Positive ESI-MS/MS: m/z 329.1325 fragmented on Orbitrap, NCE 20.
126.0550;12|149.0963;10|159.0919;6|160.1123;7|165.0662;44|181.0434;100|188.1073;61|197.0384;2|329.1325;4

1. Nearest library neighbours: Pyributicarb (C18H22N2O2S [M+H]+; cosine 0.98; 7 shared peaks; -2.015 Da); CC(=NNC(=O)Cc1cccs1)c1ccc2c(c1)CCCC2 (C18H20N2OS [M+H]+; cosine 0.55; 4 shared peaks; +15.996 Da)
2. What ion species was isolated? [M+H]+
3. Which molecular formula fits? C18H20N2O2S
4. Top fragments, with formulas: 181.0434 C8H9N2OS+, 149.0963 C10H13O+
5. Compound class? Benzenoids > Tetralins
6. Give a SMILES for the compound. c1cc(OC)nc(N(C)C(=S)Oc2ccc3c(c2)CCCC3)c1
7. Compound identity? Liranaftate
